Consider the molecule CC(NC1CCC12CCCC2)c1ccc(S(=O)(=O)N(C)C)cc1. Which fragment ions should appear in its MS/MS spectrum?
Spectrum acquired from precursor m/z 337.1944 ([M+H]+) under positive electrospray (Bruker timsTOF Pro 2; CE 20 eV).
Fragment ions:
30-100%: [109.102 [C8H13+], 212.074 [C10H14NO2S+], 148.112 [C10H14N+], 337.195 [C18H29N2O2S+]]
5-30%: [67.054 [C5H7+], 126.128 [C8H16N+], 229.101 [C10H17N2O2S+], 214.072]
Collision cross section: 190.5
